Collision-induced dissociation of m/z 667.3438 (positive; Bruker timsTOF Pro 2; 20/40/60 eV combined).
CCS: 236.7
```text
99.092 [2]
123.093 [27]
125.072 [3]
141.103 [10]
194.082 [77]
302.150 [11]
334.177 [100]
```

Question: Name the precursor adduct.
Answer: [2M+H]+
Question: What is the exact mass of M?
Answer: 333.1689
Question: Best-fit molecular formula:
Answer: C17H23N3O4
Question: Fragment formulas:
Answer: 334.177 C17H24N3O4+; 302.150 C16H20N3O3+; 194.082 C10H12NO3+; 141.103 C7H13N2O+; 123.093 C7H11N2+
Question: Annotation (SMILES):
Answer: CCc1[nH]c(C(=O)N2C3CCC2CC(=O)NC3)c(C)c1C(=O)OC
